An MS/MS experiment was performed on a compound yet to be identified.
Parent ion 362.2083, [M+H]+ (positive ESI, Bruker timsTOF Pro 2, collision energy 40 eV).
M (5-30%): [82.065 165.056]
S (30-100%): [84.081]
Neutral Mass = 361.2002
Precursor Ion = C19H28N3O4+
Fragments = 165.056 C9H9O3+; 84.081 C5H10N+; 82.065 C5H8N+
Formula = C19H27N3O4
Rdbe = 8
Groups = amide; methoxy; tertiary amine; benzene ring; piperazine; pyrrolidine
Smiles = COc1c(OC)cccc1C(=O)N1CCN(C(=O)C2CCCN2C)CC1
